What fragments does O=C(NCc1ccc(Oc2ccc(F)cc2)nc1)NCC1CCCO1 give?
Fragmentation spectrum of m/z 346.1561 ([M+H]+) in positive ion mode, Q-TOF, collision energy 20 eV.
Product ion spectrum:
strong (>30%): 102.092 346.158 245.073
medium (5-30%): 202.067 85.065
CCS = 188.7
